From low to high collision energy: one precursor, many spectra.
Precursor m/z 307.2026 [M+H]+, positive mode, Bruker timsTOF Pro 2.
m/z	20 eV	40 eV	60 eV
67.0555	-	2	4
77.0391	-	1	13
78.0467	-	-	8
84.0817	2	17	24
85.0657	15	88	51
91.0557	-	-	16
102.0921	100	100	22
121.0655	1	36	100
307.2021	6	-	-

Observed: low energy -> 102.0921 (C5H12NO+) base peak; high energy -> 121.0655 (C8H9O+) base peak.
Fragments: 121.0655 C8H9O+, 102.0921 C5H12NO+, 91.0557 C7H7+, 85.0657 C5H9O+, 84.0817 C5H10N+, 77.0391 C6H5+
Formula: C17H26N2O3
Smiles: COc1ccc(CCC(C)NC(=O)NCC2CCCO2)cc1
